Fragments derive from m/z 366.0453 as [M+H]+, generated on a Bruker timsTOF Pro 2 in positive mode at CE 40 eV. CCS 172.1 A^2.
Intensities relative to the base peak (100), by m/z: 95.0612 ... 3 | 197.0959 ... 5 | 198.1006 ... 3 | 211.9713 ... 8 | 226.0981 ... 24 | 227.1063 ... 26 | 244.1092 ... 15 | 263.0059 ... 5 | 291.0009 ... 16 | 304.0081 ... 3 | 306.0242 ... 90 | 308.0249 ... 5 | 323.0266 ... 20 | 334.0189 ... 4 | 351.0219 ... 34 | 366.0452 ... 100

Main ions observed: 351.0219 C14H14BrN3O3+; 334.0189 C14H13BrN3O2+; 306.0242 C13H13BrN3O+; 244.1092 C13H14N3O2+; 226.0981 C13H12N3O+. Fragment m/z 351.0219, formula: C14H14BrN3O3+. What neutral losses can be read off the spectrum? CH3 (a methyl radical) to 351.0219; CH4O (methanol) to 334.0189. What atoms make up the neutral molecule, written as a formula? C15H16BrN3O3. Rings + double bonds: 9. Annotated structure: COC(=O)C1CCn2c(nnc2-c2cc(OC)ccc2Br)C1.
